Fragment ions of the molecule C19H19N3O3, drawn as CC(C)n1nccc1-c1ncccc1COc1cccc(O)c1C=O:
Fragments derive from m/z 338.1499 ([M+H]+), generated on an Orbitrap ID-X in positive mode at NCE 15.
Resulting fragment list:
strong (>30%): 158.071 [C9H8N3+] 200.118 [C12H14N3+]
medium (5-30%): 338.149 [C19H20N3O3+]
